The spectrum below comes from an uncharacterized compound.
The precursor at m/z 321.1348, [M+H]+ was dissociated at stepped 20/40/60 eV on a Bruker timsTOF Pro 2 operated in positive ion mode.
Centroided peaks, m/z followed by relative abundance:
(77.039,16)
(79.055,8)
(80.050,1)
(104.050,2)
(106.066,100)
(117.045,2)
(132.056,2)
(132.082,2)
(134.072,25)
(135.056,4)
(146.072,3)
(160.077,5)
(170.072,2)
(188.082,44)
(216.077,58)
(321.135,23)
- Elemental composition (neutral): C18H16N4O2
- Best-matching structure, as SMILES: O=C(Nc1ccc2c[nH]nc2c1)C1CC(=O)N(c2ccccc2)C1
